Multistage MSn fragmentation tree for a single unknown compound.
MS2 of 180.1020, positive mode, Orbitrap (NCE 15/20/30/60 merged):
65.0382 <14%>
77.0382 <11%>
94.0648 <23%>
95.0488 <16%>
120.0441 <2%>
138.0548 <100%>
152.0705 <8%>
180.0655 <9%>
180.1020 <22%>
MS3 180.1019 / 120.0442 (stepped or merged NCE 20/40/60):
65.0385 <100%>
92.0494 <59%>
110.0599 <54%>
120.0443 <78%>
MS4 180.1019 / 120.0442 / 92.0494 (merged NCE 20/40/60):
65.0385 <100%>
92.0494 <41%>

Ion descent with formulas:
C10H14NO2+, minus C3H8O gives C7H6NO+, minus CO gives C6H6N+
- What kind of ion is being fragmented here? [M+H]+
- Composition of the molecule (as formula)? C10H13NO2
- Any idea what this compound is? 3-[(propan-2-yl)amino]benzoic acid
- Structural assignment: CC(C)Nc1cccc(C(=O)O)c1
